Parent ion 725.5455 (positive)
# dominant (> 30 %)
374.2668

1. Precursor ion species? [2M+Na]+
2. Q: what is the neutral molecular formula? C21H37NO3
3. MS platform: Bruker timsTOF Pro 2
4. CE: 60 eV
5. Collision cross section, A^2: 281.5
